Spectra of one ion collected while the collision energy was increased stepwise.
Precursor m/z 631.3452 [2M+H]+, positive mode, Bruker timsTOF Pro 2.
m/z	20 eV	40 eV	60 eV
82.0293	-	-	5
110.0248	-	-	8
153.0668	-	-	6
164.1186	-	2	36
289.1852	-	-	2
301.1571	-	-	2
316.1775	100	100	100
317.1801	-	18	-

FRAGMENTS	316.1775 C16H22N5O2+, 164.1186 C9H14N3+
FORMULA	C16H21N5O2
SMILES	N1(C(=O)c2cc(C)no2)CCn2c(C3CCCC3)nnc2C1C
